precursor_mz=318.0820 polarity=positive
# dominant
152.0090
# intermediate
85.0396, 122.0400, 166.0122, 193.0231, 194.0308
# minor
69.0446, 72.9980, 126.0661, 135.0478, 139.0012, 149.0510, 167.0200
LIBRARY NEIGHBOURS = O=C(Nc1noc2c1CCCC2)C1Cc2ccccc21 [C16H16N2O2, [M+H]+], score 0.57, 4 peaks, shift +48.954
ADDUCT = [M+H]+
FORMULA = C14H12FN5OS
NAME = N-[4-(4-Fluoro-phenyl)-3H-thiazol-2-ylidene]-N'-[1-(4-methyl-furazan-3-yl)-ethylidene]-hydrazine
SMILES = N(N=C(C)c1nonc1C)c1nc(-c2ccc(F)cc2)cs1
INSTRUMENT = Orbitrap ID-X
COLLISION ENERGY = 60% (normalized)
